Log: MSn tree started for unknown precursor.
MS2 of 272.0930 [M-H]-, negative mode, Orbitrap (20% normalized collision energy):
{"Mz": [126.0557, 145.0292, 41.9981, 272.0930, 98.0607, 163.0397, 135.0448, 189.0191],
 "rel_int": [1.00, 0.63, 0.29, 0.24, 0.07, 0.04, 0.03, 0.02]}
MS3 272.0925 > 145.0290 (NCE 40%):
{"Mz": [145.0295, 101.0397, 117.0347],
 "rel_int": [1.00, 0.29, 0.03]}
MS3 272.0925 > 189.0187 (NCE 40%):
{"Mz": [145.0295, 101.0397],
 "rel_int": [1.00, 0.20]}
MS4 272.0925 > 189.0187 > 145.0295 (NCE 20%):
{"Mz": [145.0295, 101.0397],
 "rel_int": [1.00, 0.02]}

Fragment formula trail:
C15H14NO4- -(C6H9NO2)-> C9H5O2-
Q: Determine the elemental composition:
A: C15H15NO4
Q: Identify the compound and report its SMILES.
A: C(=O)(NCC1(O)CCC1)c1cc(=O)c2ccccc2o1
